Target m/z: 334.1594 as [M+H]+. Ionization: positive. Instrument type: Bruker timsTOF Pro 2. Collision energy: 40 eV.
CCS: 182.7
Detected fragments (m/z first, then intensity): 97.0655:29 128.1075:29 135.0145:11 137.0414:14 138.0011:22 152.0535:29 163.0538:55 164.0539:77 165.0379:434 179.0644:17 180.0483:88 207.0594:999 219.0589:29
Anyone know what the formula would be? C17H23N3O2S
What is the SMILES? CC(NCc1nnc(-c2cc3c(s2)CCCC3)o1)C1CCOC1
